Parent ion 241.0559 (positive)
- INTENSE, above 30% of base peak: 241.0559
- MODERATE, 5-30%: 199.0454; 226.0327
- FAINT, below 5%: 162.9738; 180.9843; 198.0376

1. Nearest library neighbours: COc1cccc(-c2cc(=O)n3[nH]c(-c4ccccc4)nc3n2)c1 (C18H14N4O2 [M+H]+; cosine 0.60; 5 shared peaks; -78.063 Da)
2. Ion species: [M]+
3. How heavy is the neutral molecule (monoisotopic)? 241.0561
4. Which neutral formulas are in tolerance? C6H13ClFN5S (+0.1 ppm), C8H10F3NO4 (+1.1 ppm), C14H11NOS (+1.3 ppm), C11H12FNO2S (-3.4 ppm), C9H6F3N5 (-4.5 ppm); 6 CHNOPSFCl formulas within 5 ppm
5. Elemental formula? C14H11NOS
6. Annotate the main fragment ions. 226.0327 C13H8NOS+; 199.0454 C12H9NS+
7. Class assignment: Organoheterocyclic compounds > Benzothiazines > Phenothiazines
8. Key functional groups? ketone, aniline nitrogen, benzene ring
9. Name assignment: 2-Acetylphenothiazine
10. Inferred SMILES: c1c(C(C)=O)ccc2c1Nc1ccccc1S2
11. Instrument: Orbitrap ID-X
12. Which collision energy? 20% (normalized)
